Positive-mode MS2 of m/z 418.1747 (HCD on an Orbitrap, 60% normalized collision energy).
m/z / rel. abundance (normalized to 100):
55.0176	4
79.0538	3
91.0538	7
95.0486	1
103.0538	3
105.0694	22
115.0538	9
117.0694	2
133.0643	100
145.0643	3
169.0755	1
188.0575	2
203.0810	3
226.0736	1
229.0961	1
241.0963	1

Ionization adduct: [M+H]+. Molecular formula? C24H23N3O4. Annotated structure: COc1ccccc1-c1ccc(=O)n(C2CN(C(=O)C3OCCc4ccccc43)C2)n1.
